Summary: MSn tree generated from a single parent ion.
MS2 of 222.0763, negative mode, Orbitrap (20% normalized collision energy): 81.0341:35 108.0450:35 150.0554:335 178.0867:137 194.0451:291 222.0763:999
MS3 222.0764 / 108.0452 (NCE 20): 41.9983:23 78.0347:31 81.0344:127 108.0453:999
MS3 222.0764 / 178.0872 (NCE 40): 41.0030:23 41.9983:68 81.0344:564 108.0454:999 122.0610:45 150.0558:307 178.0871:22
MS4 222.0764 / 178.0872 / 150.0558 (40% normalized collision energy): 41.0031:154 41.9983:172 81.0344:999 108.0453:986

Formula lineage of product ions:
C11H12NO4-, minus C5H6O3 gives C6H6NO-
C11H12NO4-, minus CO2 gives C10H12NO2-, minus C2H4 gives C8H8NO2-
Ionization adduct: [M-H]-
Formula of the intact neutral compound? C11H13NO4
Resolved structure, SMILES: Cc1occc1C(=O)NC1(C(=O)O)CCC1
